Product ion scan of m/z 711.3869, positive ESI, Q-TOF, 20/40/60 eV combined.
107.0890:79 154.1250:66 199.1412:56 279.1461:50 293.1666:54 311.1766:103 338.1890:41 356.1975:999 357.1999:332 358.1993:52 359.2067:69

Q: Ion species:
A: [2M+H]+
Q: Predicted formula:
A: C20H25N3O3
Q: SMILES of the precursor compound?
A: N#Cc1ccc(CCC(=O)N2CCC(C3CCC(C(N)=O)O3)CC2)cc1
